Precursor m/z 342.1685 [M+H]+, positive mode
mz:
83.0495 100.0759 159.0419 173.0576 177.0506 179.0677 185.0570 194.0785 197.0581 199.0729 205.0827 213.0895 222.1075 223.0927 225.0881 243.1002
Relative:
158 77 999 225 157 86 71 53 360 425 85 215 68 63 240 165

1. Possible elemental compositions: C14H28ClNO6 (+2.1 ppm), C18H22F3NO2 (+2.8 ppm), C10H24ClN7O4 (+9.9 ppm); 44 CHNOPSFCl formulas within 10 ppm
2. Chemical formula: C18H22F3NO2
3. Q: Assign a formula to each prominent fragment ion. 225.0881 C13H12F3+; 199.0729 C11H10F3+; 197.0581 C11H8F3+; 173.0576 C9H8F3+; 159.0419 C8H6F3+
4. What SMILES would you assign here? O=C(NCC1(c2cccc(C(F)(F)F)c2)CCOCC1)C1CCC1
5. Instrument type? Bruker timsTOF Pro 2
6. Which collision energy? 40 eV
7. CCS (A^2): 177.6
